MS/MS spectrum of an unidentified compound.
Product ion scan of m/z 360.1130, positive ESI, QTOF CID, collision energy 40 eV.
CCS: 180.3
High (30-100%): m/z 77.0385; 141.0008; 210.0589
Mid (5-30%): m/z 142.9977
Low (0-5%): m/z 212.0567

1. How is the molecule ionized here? [M+H]+
2. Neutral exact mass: 359.1052
3. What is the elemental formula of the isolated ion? C16H18N5O3S+
4. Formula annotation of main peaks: 210.0589 C10H12NO2S+; 141.0008 C6H5O2S+; 77.0385 C6H5+
5. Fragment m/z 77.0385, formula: C6H5+
6. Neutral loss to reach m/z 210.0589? C6H6N4O
7. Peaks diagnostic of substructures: 77.0385 = phenyl
8. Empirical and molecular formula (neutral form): C16H17N5O3S
9. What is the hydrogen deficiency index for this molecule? 11
10. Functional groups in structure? sulfonamide; benzene ring; pyrrolidine; pyrazole
11. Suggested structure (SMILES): Cc1c[nH]nc1-c1noc(C2CCCN2S(=O)(=O)c2ccccc2)n1
